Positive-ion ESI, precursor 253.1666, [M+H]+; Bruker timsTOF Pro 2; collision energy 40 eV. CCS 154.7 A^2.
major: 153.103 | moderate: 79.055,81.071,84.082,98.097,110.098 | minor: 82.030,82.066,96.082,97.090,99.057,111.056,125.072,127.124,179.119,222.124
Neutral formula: C12H20N4O2. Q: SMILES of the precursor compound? C(NC(=O)NC)C1CCCCN1Cc1ccon1. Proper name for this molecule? 3-methyl-1-({1-[(1,2-oxazol-3-yl)methyl]piperidin-2-yl}methyl)urea.
